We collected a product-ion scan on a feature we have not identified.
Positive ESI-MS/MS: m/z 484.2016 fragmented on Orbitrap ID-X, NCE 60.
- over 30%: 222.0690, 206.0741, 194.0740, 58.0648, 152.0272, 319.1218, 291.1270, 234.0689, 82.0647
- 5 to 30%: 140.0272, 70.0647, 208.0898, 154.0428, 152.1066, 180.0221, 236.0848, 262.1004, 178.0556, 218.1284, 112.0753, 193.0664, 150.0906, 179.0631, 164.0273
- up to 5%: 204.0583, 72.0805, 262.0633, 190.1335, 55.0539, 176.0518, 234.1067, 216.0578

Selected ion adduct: [M+H]+. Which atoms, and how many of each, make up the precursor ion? C24H30N5O4S+. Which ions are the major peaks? 319.1218 C15H19N4O2S+; 291.1270 C14H19N4OS+; 234.0689 C11H12N3OS+; 222.0690 C10H12N3OS+; 206.0741 C10H12N3S+; 194.0740 C9H12N3S+; 152.0272 C6H6N3S+; 58.0648 C3H8N+. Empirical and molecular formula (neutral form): C24H29N5O4S. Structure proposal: CCOC(=O)c1ccc(NC(=O)CSc2cc(N3CCC(C(=O)NC4CC4)CC3)ncn2)cc1. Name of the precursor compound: ETHYL 4-[2-({6-[4-(CYCLOPROPYLCARBAMOYL)PIPERIDIN-1-YL]PYRIMIDIN-4-YL}SULFANYL)ACETAMIDO]BENZOATE.
